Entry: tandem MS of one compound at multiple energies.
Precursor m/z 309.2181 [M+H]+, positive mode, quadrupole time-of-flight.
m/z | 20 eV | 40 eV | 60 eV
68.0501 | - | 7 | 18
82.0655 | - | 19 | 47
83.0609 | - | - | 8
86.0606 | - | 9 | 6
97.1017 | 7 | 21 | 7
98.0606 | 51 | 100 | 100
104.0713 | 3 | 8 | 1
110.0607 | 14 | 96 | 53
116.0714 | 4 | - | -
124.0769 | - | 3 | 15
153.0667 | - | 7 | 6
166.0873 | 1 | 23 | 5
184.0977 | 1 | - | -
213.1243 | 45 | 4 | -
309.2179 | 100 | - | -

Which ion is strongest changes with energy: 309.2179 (C17H29N2O3+) at the low end, 98.0606 (C5H8NO+) at the high end.
fragments	213.1243 C10H17N2O3+, 166.0873 C9H12NO2+, 124.0769 C7H10NO+, 110.0607 C6H8NO+, 98.0606 C5H8NO+, 97.1017 C7H13+, 82.0655 C5H8N+, 68.0501 C4H6N+
formula	C17H28N2O3
smiles	C1(C)CCCC(OC(CC)C(=O)NCc2c(C)noc2C)C1
